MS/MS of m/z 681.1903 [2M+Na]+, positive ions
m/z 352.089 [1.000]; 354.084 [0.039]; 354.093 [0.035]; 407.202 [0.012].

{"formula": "C17H16FN3OS", "instrument": "Bruker timsTOF Pro 2", "collision_energy": "40 eV", "ccs": "250.6"}
